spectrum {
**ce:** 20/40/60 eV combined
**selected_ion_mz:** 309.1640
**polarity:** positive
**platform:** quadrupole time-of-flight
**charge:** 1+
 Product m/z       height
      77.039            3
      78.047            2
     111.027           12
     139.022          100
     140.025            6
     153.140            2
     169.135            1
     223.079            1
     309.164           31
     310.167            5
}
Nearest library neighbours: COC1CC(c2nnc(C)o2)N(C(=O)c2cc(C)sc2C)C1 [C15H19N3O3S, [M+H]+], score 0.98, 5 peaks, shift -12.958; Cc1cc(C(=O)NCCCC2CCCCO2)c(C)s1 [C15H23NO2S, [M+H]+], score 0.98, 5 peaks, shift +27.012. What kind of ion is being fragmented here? [M+H]+. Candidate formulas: C14H18F2N6 (+2.0 ppm), C16H24N2O2S (+2.8 ppm), C8H21ClN10O (-6.8 ppm); 26 CHNOPSFCl formulas within 10 ppm. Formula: C16H24N2O2S. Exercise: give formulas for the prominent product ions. 139.022 C7H7OS+, 111.027 C6H7S+. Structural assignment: Cc1cc(C(=O)N2CCN(C3CCCC3O)CC2)c(C)s1. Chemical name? 2-[4-(2,5-dimethylthiophene-3-carbonyl)piperazin-1-yl]cyclopentan-1-ol.
